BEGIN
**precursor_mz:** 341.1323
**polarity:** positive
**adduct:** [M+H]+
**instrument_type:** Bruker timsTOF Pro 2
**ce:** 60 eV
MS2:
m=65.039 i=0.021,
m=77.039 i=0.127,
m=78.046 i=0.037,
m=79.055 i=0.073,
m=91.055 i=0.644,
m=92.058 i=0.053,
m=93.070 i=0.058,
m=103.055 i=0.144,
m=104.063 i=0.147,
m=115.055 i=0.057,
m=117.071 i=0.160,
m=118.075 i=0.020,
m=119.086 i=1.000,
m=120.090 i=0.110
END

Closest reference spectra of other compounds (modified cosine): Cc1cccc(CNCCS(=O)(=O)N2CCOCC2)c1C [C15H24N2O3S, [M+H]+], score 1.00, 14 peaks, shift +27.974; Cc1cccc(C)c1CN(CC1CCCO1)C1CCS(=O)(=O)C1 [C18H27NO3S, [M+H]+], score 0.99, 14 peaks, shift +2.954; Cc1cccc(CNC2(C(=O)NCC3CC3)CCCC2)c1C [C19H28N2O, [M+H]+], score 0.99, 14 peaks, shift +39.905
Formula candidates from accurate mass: C12H20N8S2 (-0.6 ppm), C19H20N2O2S (+1.4 ppm), C16H21FN2O3S (-2.0 ppm), C12H22F5O3P (+6.9 ppm), C16H22Cl2N4 (+8.4 ppm); 71 CHNOPSFCl formulas within 10 ppm
Formula: C19H20N2O2S
Determine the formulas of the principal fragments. 119.086 C9H11+; 117.071 C9H9+; 104.063 C8H8+; 103.055 C8H7+; 91.055 C7H7+
Fingerprint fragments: 91.055 = benzyl/tropylium, 77.039 = phenyl
Annotated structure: COc1ccc(Cc2nnc(SCc3cc(C)ccc3C)o2)cc1
